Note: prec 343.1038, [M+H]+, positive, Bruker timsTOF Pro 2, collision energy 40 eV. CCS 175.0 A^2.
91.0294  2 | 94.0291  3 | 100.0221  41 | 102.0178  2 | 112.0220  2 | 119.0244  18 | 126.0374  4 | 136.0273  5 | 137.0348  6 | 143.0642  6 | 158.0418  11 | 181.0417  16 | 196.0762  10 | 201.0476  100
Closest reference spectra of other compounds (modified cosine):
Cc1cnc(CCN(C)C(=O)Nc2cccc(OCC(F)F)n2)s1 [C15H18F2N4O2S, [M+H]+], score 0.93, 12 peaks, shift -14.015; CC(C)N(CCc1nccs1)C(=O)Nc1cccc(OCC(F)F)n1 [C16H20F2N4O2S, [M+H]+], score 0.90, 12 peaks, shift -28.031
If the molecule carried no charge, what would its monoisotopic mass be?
342.0962
Predicted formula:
C14H16F2N4O2S
Fragment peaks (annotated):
181.0417 C8H6FN2O2+; 158.0418 C7H6F2NO+; 137.0348 C6H5N2O2+; 119.0244 C6H3N2O+; 100.0221 C4H6NS+
Putative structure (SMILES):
CN(CCc1nccs1)C(=O)Nc1cccc(OCC(F)F)n1
Name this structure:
1-[6-(2,2-difluoroethoxy)pyridin-2-yl]-3-methyl-3-[2-(1,3-thiazol-2-yl)ethyl]urea
